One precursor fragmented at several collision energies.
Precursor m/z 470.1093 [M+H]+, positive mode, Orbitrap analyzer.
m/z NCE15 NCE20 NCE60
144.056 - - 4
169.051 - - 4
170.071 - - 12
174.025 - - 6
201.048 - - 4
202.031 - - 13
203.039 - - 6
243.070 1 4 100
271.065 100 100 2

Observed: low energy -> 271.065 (C13H11N4OS+) base peak; high energy -> 243.070 (C12H11N4S+) base peak.
Formula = C25H19N5OS2
Smiles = CCC(Sc1nnc2c(n1)[nH]c1ccccc12)C(=O)N1c2ccccc2Sc2ccccc21
Name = inauhzin
